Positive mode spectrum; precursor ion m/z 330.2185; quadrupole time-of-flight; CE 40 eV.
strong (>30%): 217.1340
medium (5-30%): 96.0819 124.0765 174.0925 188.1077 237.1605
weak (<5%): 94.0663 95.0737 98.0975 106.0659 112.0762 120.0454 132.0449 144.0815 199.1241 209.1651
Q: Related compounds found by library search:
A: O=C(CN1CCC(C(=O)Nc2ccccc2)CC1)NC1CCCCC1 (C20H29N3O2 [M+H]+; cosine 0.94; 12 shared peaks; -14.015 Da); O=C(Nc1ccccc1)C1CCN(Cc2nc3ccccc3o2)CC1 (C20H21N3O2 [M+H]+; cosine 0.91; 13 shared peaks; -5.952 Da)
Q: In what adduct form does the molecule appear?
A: [M+H]+
Q: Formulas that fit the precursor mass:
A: C14H30F3N3S (-0.1 ppm), C19H27N3O2 (+2.7 ppm), C18H32ClNO2 (-2.8 ppm), C12H24FN9O (+7.4 ppm); 19 CHNOPSFCl formulas within 10 ppm
Q: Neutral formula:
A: C19H27N3O2
Q: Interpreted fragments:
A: 217.1340 C13H17N2O+, 124.0765 C7H10NO+, 96.0819 C6H10N+
Q: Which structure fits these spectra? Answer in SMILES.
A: O=C(CN1CCC(C(=O)Nc2ccccc2)CC1)NC1CCCC1
Q: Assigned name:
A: 1-[(cyclopentylcarbamoyl)methyl]-N-phenylpiperidine-4-carboxamide
